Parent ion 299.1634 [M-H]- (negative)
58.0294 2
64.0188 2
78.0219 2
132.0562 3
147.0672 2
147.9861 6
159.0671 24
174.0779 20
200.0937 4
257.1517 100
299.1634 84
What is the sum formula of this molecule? C15H20N6O
Elemental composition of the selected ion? C15H19N6O-
Major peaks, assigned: 257.1517 C13H17N6-; 200.0937 C10H10N5-; 174.0779 C8H8N5-; 159.0671 C8H7N4-
Neutral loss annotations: C2H2O (ketene) to 257.1517
Molecular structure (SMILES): CC(=O)N1CCC(Nc2ccc3nnc(C4CC4)n3n2)CC1
Instrument: Orbitrap ID-X
CE: merged NCE 20/30/60
